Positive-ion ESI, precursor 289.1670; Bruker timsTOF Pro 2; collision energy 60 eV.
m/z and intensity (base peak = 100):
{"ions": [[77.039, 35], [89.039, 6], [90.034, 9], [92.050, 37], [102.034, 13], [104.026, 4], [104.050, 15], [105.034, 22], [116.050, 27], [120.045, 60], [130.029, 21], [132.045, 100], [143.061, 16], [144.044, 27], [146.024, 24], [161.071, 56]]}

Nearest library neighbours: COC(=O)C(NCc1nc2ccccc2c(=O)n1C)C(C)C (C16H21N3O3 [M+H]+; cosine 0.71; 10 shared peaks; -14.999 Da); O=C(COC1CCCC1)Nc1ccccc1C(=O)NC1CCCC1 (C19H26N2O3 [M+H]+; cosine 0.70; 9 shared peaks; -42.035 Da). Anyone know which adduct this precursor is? [M+H]+. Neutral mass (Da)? 288.1586. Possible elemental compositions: C10H23F3N4S (+0.6 ppm), C15H20N4O2 (+3.8 ppm), C10H18F2N8 (-8.8 ppm); 17 CHNOPSFCl formulas within 10 ppm. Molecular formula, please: C15H20N4O2. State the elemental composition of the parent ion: C15H21N4O2+. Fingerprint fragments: 77.039 = phenyl. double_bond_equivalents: 8. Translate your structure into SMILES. Cn1c(CNC(=O)NC(C)(C)C)nc2ccccc2c1=O.
